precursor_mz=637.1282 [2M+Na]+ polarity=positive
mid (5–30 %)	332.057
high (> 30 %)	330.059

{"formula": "C12H15F2NO4S", "rdbe": "5", "instrument": "Bruker timsTOF Pro 2", "collision_energy": "20 eV", "ccs": "238.3"}
